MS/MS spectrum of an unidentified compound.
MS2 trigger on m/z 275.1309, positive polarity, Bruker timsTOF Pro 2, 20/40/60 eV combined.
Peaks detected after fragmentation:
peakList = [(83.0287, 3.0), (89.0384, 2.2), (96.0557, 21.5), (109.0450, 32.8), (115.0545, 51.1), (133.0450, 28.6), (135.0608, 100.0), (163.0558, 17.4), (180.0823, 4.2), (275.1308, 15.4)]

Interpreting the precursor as [M+H]+ gives M = 275.1309 - 1.0073, i.e. 274.1236 Da.
Exam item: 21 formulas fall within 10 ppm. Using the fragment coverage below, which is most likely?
C11H16F2N4O2 -1.9 ppm, 63%
C14H15FN4O +2.3 ppm, 99%
C7H12F2N10 +7.9 ppm, 92%
Formula C14H15FN4O matches the most product ion signal (+2.3 ppm, 9 rings plus double bonds).
Main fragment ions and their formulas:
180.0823 C10H11FNO+, loss of C4H5N3
163.0558 C10H8FO+, loss of C4H8N4
135.0608 C9H8F+, loss of C5H8N4O
133.0450 C9H6F+, loss of C5H10N4O
115.0545 C9H7+, loss of C5H9FN4O
109.0450 C7H6F+, loss of C7H10N4O; fluorobenzyl
96.0557 C4H6N3+, loss of C10H10FNO
Formula C14H15FN4O - structure CC(NC(=O)C1(c2cccc(F)c2)CC1)c1nc[nH]n1.
